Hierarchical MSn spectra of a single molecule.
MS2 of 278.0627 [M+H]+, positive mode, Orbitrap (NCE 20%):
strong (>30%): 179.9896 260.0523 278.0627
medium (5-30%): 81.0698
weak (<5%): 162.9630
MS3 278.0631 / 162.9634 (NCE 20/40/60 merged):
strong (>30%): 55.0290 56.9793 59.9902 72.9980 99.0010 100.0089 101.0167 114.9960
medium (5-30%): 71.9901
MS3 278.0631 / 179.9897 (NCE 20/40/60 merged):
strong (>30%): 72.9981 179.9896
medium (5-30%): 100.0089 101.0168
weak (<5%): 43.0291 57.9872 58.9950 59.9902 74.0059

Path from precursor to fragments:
C9H16N3O3S2+, minus C6H13NO gives C3H3N2O2S2+
C9H16N3O3S2+, minus C6H10O gives C3H6N3O2S2+
Question: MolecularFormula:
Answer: C9H15N3O3S2
Question: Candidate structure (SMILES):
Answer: NS(=O)(=O)c1cnc(NC2CCCC(O)C2)s1
